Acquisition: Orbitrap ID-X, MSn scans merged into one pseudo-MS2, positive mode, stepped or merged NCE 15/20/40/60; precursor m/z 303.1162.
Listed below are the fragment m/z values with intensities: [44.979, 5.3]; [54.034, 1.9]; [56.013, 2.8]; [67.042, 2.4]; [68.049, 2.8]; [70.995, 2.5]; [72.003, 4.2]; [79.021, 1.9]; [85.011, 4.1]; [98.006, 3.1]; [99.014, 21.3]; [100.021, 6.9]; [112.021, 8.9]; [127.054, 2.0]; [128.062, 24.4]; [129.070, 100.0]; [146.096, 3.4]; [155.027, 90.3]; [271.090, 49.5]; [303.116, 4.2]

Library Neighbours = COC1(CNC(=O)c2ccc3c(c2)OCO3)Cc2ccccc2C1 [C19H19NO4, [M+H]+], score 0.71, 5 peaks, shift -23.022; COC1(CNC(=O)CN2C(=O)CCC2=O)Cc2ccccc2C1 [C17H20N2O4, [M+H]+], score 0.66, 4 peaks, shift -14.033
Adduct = [M+H]+
Neutral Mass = 302.1089
Formula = C16H18N2O2S
Precursor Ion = C16H19N2O2S+
Neutral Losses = CH4O (methanol) to 271.090
Groups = methoxy, urea, benzene ring, thiophene
Smiles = COC1(CNC(=O)Nc2cccs2)Cc2ccccc2C1
